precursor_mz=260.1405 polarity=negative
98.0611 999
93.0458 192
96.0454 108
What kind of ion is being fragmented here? [M-H]-. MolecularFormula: C14H19N3O2. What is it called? 3-(2-oxopiperidin-1-yl)-N-(pyridin-3-yl)butanamide. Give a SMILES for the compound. CC(CC(=O)Nc1cccnc1)N1CCCCC1=O. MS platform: Bruker timsTOF Pro 2. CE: 60 eV. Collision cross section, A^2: 163.3.
